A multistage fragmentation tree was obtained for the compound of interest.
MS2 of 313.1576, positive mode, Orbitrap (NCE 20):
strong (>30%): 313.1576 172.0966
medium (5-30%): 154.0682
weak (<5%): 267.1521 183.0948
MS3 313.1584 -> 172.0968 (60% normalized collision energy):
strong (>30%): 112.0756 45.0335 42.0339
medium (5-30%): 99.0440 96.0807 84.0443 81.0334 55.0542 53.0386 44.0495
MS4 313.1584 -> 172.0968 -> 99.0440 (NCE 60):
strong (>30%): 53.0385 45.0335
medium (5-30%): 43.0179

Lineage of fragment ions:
C15H25N2O3S+ -(C7H11NS)-> C8H14NO3+ -(C3H7NO)-> C5H7O2+
ADDUCT	[M+H]+
FORMULA	C15H24N2O3S
SMILES	COC1(C(=O)O)CCN(Cc2nc(C(C)(C)C)cs2)CC1
